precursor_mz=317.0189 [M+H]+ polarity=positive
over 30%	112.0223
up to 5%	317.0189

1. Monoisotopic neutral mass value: 316.0107
2. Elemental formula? C12H13ClN2O2S2
3. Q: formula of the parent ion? C12H14ClN2O2S2+
4. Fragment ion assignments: 112.0223 C5H6NS+
5. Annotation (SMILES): Cc1ccc(Cl)c(S(=O)(=O)NC(C)c2nccs2)c1
6. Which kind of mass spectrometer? Bruker timsTOF Pro 2
7. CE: 20 eV
8. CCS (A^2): 166.1
